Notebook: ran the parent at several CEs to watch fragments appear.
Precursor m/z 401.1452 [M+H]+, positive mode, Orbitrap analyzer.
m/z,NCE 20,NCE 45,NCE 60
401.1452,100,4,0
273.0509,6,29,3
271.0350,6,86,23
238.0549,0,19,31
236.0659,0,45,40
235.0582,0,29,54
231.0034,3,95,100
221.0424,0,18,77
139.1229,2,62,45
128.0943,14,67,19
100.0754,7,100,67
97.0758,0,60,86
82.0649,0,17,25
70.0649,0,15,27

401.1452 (C22H26ClN2OS+) dominates at low energy and 231.0034 (C13H8ClS+) at high energy.
Question: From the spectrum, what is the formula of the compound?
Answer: C22H25ClN2OS
Question: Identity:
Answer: Zuclopenthixol
Question: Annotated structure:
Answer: OCCN1CCN(CCC=C2c3ccccc3Sc3ccc(Cl)cc32)CC1
